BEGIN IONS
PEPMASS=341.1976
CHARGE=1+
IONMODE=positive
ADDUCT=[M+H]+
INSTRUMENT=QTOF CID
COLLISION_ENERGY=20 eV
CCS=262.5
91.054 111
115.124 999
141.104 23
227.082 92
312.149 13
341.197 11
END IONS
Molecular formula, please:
C19H24N4O2
Report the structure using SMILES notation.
CN1CCCN(C(=O)Nc2ccnc(OCc3ccccc3)c2)CC1
